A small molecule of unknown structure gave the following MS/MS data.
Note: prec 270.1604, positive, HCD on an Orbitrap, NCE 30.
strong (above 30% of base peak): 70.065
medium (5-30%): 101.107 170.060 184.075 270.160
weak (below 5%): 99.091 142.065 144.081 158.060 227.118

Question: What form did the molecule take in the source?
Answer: [M+H]+
Question: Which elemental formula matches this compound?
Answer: C16H19N3O
Question: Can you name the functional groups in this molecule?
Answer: secondary amine, benzene ring, pyrrolidine
Question: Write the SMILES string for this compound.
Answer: c1ccc2c(c1)CCC2Cc1nc(C2CCCN2)no1
